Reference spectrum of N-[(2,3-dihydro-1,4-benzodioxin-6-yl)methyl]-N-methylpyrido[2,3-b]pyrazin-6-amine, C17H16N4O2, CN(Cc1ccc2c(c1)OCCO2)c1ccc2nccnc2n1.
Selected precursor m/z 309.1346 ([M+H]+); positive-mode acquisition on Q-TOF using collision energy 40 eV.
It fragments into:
77.039 (rel. 5), 91.055 (rel. 2), 93.071 (rel. 3), 105.034 (rel. 3), 121.066 (rel. 8), 123.045 (rel. 8), 131.050 (rel. 3), 149.061 (rel. 100)
CCS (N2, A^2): 169.4
